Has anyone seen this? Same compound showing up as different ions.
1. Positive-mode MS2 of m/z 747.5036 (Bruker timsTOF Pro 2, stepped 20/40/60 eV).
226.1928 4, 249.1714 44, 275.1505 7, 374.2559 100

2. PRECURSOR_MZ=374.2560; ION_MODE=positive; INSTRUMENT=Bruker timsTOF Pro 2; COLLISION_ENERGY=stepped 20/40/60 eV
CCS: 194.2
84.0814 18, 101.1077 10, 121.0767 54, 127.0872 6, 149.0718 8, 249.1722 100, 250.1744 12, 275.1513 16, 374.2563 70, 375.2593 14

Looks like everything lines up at 373.2482 from 747.5036 as [2M+H]+; 373.2487 from 374.2560 as [M+H]+ neutral.
Which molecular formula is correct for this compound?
C20H31N5O2
Main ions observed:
from the [2M+H]+ precursor, 374.2559 C20H32N5O2+; 275.1505 C14H19N4O2+; 249.1714 C13H21N4O+; 226.1928 C12H24N3O+
Predicted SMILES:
O=C(C1CCc2cn[nH]c2C1)N1CCC(NC(=O)NC2CCCCC2)CC1
